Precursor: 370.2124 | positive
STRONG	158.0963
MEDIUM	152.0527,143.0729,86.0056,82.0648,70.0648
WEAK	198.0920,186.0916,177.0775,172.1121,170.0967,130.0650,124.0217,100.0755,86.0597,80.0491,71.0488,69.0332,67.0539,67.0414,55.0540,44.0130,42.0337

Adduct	[M+H]+
Formula	C21H27N3O3
Smiles	C1CC2(CCN1C(=O)Cc1c[nH]c3c(CC)cccc13)NC(=O)C(CC)O2
Instrument	Orbitrap ID-X
Collision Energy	60% (normalized)
